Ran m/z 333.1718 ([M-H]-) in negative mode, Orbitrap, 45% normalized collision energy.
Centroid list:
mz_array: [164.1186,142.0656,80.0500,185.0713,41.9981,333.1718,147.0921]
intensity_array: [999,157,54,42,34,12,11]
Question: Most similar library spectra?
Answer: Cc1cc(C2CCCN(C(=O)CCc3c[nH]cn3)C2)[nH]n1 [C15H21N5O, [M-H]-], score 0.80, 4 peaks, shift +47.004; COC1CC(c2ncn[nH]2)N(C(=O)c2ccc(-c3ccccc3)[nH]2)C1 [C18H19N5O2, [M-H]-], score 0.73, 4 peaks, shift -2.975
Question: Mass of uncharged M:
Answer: 334.1794
Question: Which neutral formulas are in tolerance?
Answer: C10H20F2N10O (+0.3 ppm), C20H22N4O (-0.9 ppm), C19H26O5 (+3.1 ppm), C9H24F2N6O5 (+4.3 ppm), C8H25F2N8O2P (-4.6 ppm); 16 CHNOPSFCl formulas within 5 ppm
Question: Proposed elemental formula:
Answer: C20H22N4O
Question: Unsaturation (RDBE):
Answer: 12
Question: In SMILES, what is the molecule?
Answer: O=C(c1ccc(-c2ccccc2)[nH]1)N1CCC(Cc2ncc[nH]2)CC1
Question: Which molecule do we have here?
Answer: 4-[(1H-imidazol-2-yl)methyl]-1-(5-phenyl-1H-pyrrole-2-carbonyl)piperidine
